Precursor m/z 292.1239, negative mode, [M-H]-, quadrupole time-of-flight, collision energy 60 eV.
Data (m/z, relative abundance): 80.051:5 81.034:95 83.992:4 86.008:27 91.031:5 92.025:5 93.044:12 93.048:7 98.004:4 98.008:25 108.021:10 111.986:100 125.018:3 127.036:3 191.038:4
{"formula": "C13H19N5OS", "smiles": "Cc1ncc(CNC(=O)Nc2cnn(C(C)(C)C)c2)s1", "name": "1-(1-tert-butyl-1H-pyrazol-4-yl)-3-[(2-methyl-1,3-thiazol-5-yl)methyl]urea"}
